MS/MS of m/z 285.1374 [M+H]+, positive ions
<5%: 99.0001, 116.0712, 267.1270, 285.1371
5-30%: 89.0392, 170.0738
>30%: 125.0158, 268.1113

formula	C14H21ClN2O2
precursor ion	C14H22ClN2O2+
diagnostic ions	125.0158 = chlorobenzyl
smiles	CCN(Cc1ccccc1Cl)C(=O)CC(CN)CO
instrument	Bruker timsTOF Pro 2
collision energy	20/40/60 eV combined
ccs	165.2
